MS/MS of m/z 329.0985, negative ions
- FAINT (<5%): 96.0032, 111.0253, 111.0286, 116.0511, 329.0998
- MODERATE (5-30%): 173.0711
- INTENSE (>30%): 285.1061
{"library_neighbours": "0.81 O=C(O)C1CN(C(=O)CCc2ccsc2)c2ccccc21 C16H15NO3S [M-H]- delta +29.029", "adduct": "[M-H]-", "formula": "C17H18N2O3S", "smiles": "Cc1sc(C(=O)O)cc1CN1CCNC(=O)C1c1ccccc1", "instrument": "Bruker timsTOF Pro 2", "collision_energy": "20/40/60 eV combined", "ccs": "203.4"}
